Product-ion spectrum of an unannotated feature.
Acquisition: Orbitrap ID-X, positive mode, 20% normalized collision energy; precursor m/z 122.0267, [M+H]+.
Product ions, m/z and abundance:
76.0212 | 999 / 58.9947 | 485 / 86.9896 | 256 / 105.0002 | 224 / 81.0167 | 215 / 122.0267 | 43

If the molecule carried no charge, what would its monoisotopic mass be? 121.0197
Looking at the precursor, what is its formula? C3H8NO2S+
Formula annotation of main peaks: 105.0002 C3H5O2S+, 86.9896 C3H3OS+, 76.0212 C2H6NS+, 58.9947 C2H3S+
Which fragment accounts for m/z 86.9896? C3H3OS+
What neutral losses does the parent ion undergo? H3N (ammonia) to 105.0002, CH2O2 (formic acid (or H2O + CO)) to 76.0212
Give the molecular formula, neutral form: C3H7NO2S
Number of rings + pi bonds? 1
Based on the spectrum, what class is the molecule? Organic acids and derivatives > Carboxylic acids and derivatives > Amino acids, peptides, and analogues
What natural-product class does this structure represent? Amino acids and Peptides / Small peptides / Aminoacids
Key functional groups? carboxylic acid, primary amine, thiol
Structural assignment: NC(CS)C(=O)O
Compound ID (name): L-cysteine
